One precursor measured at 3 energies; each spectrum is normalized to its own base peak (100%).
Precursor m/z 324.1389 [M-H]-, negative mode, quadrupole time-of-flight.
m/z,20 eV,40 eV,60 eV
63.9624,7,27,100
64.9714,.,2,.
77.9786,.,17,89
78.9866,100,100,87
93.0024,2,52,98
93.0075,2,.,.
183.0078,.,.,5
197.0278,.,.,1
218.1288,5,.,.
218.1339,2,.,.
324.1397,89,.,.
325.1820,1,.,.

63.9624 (O2S-) becomes the base peak at high energy, while 78.9866 (CH3O2S-) holds that role at low energy.
formula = C15H23N3O3S
smiles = CC1CCN(c2ccc(C(=O)NCCS(C)(=O)=O)cn2)CC1
